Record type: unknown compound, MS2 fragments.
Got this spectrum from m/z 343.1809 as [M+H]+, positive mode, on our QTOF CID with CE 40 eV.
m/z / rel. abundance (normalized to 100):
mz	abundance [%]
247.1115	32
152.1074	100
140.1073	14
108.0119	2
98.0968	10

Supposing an [M+H]+ ion, M works out to 343.1809 - 1.0073 = 342.1736 Da.
Accurate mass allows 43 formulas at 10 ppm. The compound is C15H26N4O3S (+3.1 ppm, 5 rings plus double bonds).
Key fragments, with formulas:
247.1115 C10H19N2O3S+, loss of C5H8N2
152.1074 C9H14NO+, loss of C6H13N3O2S
140.1073 C8H14NO+, loss of C7H13N3O2S
98.0968 C6H12N+, loss of C9H15N3O3S
Fragment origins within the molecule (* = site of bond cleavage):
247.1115 *CC1CCCCN1C(=O)CCNS(C)(=O)=O
152.1074 *CCC(=O)N1CCCCC1C*
98.0968 *CC1CCCCN1*
The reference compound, c1(C)cc(C)n(CC2CCCCN2C(=O)CCNS(C)(=O)=O)n1, has the formula C15H26N4O3S.
